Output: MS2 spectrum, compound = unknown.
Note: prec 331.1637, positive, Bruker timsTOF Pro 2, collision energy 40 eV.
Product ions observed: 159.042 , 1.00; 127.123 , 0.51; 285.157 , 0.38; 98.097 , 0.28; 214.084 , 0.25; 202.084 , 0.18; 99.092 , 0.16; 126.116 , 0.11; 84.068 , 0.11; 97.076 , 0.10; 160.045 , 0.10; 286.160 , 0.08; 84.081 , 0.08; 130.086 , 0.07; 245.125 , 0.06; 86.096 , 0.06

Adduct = [M+H]+
Formula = C16H21F3N2O2
Groups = carboxylic acid; tertiary amine; benzene ring; piperazine; trifluoromethyl
Smiles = CCC(C(=O)O)N1CCN(Cc2cccc(C(F)(F)F)c2)CC1
